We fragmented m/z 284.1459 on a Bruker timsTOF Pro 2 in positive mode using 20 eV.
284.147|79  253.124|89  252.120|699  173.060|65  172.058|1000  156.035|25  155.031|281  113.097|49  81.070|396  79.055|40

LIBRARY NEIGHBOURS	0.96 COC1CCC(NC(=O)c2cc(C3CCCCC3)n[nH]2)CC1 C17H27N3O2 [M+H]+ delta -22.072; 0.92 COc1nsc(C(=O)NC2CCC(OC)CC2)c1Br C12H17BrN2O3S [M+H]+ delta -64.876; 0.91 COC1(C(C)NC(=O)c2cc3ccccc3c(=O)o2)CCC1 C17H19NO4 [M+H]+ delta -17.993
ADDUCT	[M+H]+
CANDIDATE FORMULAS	C15H19F2NO2 (+0.8 ppm), C8H19F2N7S (-1.6 ppm), C12H26ClNO2S (+4.8 ppm); 18 CHNOPSFCl formulas within 10 ppm
FORMULA	C15H19F2NO2
FRAGMENTS	252.120 C14H16F2NO+; 172.058 C8H8F2NO+; 155.031 C8H5F2O+; 113.097 C7H13O+; 81.070 C6H9+
NEUTRAL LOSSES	CH4O (methanol) to 252.120
SMILES	COC1CCC(NC(=O)c2cc(F)c(C)cc2F)CC1
NAME	2,5-difluoro-N-(4-methoxycyclohexyl)-4-methylbenzamide
